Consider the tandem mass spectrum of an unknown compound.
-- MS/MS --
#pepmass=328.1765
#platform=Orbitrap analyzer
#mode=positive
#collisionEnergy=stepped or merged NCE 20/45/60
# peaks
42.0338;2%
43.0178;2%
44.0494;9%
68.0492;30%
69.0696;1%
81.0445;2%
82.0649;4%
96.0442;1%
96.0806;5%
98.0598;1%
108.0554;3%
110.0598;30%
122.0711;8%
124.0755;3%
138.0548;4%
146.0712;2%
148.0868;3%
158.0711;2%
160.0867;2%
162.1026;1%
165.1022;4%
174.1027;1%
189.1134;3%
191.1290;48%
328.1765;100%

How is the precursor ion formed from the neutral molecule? [M+H]+. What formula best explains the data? C17H21N5O2. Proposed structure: Cc1noc(C)c1CC(=O)N1CC2CN(c3cnccn3)CC2C1.
